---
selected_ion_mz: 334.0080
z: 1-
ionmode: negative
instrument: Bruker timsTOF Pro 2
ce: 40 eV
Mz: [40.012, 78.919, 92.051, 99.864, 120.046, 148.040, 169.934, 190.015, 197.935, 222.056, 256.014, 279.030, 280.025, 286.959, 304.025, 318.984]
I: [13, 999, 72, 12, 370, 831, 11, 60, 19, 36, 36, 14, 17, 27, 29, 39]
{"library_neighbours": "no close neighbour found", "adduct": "[M-H]-", "formula": "C15H14BrNO3", "fragments": "318.984 C14H10BrNO3-, 148.040 C8H6NO2-, 120.046 C7H6NO-, 92.051 C6H6N-, 78.919 Br-", "rdbe": "9", "smiles": "COc1cc(Br)ccc1C(=O)Nc1ccc(O)cc1C"}
